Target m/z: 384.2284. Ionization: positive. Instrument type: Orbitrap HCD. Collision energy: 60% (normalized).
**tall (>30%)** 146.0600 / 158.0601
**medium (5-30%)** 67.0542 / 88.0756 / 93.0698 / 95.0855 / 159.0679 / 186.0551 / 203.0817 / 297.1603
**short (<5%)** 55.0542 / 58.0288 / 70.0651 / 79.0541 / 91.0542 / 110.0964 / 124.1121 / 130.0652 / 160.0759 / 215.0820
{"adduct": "[M+H]+", "neutral_mass": "383.2209", "precursor_ion": "C22H30N3O3+", "fragments": "297.1603 C18H21N2O2+, 203.0817 C11H11N2O2+, 186.0551 C11H8NO2+, 158.0601 C10H8NO+, 146.0600 C9H8NO+, 95.0855 C7H11+, 88.0756 C4H10NO+, 67.0542 C5H7+", "neutral_losses": "C4H9NO (morpholine) to 297.1603", "formula": "C22H29N3O3", "rdbe": "10", "groups": "amide, tertiary amine, benzene ring, pyridine, morpholine", "smiles": "O=C(Cn1ccc(=O)c2ccccc21)NCC1(N2CCOCC2)CCCCC1"}
